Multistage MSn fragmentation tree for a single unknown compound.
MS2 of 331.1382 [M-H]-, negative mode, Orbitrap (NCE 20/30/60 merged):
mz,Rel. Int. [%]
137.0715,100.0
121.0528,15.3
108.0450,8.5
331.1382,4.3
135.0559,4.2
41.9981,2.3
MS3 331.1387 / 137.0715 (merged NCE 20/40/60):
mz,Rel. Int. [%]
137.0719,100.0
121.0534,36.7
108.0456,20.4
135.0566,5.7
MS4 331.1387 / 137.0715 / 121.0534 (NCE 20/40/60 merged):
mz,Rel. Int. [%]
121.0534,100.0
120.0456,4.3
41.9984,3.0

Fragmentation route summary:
C14H18F3N4O2-, minus C7H9F3N2O gives C7H9N2O-, minus H2N gives C7H7NO-
Formula	C14H19F3N4O2
Smiles	Cc1c[nH]c(=O)c(CNC(=O)NC2CCN(CC(F)(F)F)C2)c1
